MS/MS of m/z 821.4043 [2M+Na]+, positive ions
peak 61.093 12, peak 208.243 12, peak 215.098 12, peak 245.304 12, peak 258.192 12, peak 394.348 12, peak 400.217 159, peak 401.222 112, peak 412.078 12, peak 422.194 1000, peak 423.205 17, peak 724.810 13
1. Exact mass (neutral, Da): 399.2071
2. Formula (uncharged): C21H26FN5O2
3. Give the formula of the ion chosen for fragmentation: C42H52F2N10NaO4+
4. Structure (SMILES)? O=C(Cn1cc(NC(=O)N2CCCC2c2ccc(F)cc2)cn1)NC1CCCC1
5. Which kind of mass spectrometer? Bruker timsTOF Pro 2
6. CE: 20 eV
7. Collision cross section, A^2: 273.4
